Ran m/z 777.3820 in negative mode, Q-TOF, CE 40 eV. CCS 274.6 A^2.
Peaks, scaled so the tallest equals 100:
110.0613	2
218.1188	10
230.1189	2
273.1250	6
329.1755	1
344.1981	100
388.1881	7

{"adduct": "[2M-H]-", "neutral_mass": "389.1951", "formula": "C20H27N3O5", "smiles": "COc1ccc(C(NC(=O)C2CCCN(C(=O)N3CCCC3)C2)C(=O)O)cc1", "name": "2-(4-methoxyphenyl)-2-{[1-(pyrrolidine-1-carbonyl)piperidin-3-yl]formamido}acetic acid"}
